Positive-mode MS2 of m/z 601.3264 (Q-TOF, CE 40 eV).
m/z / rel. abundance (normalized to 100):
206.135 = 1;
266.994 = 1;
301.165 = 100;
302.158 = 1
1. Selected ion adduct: [2M+H]+
2. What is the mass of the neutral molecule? 300.1586
3. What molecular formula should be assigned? C16H20N4O2
4. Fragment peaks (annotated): 301.165 C16H21N4O2+
